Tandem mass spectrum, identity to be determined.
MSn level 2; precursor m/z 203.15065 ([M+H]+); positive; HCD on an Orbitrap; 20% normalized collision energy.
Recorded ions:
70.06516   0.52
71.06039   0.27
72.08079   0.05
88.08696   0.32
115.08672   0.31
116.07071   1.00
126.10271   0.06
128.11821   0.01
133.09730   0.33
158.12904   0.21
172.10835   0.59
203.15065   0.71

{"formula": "C8H18N4O2", "name": "Symmetric dimethylarginine", "smiles": "CN=C(NC)NCCCC(N)C(=O)O"}
